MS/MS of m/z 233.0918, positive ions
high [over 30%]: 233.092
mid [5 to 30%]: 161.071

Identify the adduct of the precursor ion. [M+H]+. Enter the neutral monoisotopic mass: 232.0848. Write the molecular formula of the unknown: C12H12N2O3. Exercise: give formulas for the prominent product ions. 161.071 C9H9N2O+. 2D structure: Cc1nc2ccccc2c(=O)n1CCC(=O)O. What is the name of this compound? 3-(2-METHYL-4-OXO-4H-QUINAZOLIN-3-YL)-PROPIONIC ACID. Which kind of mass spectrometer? Orbitrap ID-X. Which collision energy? 20% (normalized).
